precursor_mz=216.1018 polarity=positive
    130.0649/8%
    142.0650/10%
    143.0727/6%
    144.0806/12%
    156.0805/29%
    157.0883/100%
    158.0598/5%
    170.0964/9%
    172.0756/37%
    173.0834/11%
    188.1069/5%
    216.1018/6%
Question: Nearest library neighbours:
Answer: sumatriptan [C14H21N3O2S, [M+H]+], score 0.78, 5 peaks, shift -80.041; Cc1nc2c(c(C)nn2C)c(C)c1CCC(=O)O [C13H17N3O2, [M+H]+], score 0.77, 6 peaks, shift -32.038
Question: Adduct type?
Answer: [M+H]+
Question: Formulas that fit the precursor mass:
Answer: C13H13NO2 (-0.5 ppm), C8H14ClN5 (+3.5 ppm), C6H13N7S (-3.7 ppm), C8H16F3NS (-4.8 ppm); 5 CHNOPSFCl formulas within 5 ppm
Question: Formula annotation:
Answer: C13H13NO2
Question: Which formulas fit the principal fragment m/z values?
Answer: 173.0834 C11H11NO+, 172.0756 C11H10NO+, 170.0964 C12H12N+, 157.0883 C11H11N+, 156.0805 C11H10N+, 144.0806 C10H10N+, 142.0650 C10H8N+, 130.0649 C9H8N+
Question: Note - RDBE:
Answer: 8
Question: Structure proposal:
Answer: CCc1c(C)nc2ccccc2c1C(=O)O
Question: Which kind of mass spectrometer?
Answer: Orbitrap ID-X
Question: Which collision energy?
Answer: NCE 60%
